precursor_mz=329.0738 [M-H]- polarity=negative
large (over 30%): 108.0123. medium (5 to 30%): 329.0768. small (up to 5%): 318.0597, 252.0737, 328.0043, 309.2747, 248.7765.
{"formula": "C14H19ClN2O3S", "precursor_ion": "C14H18ClN2O3S-", "fragments": "108.0123 C2H6NO2S-", "smiles": "CCNS(=O)(=O)C1CCN(C(=O)c2ccc(Cl)cc2C)C1", "name": "1-(4-chloro-2-methylbenzoyl)-N-ethylpyrrolidine-3-sulfonamide", "instrument": "Bruker timsTOF Pro 2", "collision_energy": "20/40/60 eV combined", "ccs": "183.7"}
